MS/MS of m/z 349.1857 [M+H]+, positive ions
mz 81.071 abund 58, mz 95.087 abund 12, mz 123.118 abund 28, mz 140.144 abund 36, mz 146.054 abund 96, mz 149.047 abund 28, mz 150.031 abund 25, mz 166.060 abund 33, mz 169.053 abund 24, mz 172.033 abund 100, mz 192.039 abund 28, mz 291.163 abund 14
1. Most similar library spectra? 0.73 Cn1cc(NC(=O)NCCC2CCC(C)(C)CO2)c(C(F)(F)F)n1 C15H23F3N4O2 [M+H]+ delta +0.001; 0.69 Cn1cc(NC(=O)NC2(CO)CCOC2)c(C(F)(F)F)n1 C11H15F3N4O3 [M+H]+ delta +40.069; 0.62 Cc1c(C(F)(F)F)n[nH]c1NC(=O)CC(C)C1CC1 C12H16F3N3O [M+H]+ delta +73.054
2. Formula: C15H23F3N4O2
3. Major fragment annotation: 192.039 C6H5F3N3O+, 166.060 C5H7F3N3+, 140.144 C9H18N+, 123.118 C9H15+, 95.087 C7H11+, 81.071 C6H9+
4. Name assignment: 2-(hydroxymethyl)-N-[1-methyl-3-(trifluoromethyl)-1H-pyrazol-4-yl]-2-(2-methylpropyl)pyrrolidine-1-carboxamide
5. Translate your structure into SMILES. C(C)(C)CC1(CO)CCCN1C(=O)Nc1cn(C)nc1C(F)(F)F
6. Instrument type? Bruker timsTOF Pro 2
7. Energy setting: 40 eV
8. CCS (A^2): 178.4
